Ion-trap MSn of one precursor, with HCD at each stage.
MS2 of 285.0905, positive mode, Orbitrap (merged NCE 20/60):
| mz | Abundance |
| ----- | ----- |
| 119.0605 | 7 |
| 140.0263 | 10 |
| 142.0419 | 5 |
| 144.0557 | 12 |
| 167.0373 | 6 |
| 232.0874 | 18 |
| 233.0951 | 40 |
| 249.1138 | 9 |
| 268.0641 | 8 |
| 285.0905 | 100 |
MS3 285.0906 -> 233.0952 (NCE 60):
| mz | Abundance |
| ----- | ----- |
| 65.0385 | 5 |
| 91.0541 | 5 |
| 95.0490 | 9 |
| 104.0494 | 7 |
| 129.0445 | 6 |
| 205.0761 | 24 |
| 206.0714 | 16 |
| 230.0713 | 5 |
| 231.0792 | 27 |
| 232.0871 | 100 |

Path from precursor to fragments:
C15H14ClN4+ -(ClH3N)-> C15H11N3+
Question: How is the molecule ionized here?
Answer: [M+H]+
Question: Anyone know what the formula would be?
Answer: C15H13ClN4
Question: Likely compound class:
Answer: Organoheterocyclic compounds > Diazanaphthalenes > Benzodiazines
Question: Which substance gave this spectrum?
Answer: RPW-24
Question: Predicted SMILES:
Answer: Cc1ccc(Nc2nc(N)c3ccccc3n2)cc1Cl
